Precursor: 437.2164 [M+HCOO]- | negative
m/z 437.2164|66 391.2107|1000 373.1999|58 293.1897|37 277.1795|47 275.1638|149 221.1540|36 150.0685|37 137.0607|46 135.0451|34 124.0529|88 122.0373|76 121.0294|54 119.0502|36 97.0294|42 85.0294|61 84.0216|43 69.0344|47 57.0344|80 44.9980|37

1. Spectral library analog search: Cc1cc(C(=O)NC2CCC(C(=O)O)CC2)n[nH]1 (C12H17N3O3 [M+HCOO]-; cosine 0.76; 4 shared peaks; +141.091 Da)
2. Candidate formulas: C13H31F3N6O2S (+0.2 ppm), C18H34ClFN4S (+1.3 ppm), C16H25FN10O (-3.8 ppm), C22H32O6 (-4.3 ppm); 27 CHNOPSFCl formulas within 5 ppm
3. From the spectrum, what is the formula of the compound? C22H32O6
4. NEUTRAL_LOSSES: CH2O2 (formic acid from the adduct) to 391.2107
5. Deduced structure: C=C1C(O)C(O)C2(CC3C(C)=CCC4C(C)(C(=O)O)CCCC34C)OC2C1O
6. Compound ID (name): Epoxyphomalin C
7. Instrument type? Orbitrap ID-X, MSn scans merged into one pseudo-MS2
8. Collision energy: merged NCE 15/20/40/60
